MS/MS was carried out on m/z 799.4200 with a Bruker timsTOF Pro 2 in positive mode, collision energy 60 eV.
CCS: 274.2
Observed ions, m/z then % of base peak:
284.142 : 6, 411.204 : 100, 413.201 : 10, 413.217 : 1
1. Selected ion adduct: [2M+Na]+
2. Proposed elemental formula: C17H32N4O4S
